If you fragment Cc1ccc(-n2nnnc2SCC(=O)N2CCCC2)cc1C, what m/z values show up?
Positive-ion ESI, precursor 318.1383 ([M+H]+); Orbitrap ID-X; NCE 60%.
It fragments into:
Mass	Abund
102.0368	100.0
98.0597	35.6
55.0540	24.0
70.0648	15.9
144.0475	7.0
147.0914	5.9
116.0525	5.8
112.0754	5.4
84.0804	5.2
177.0480	4.7
59.9900	3.6
56.0129	2.8
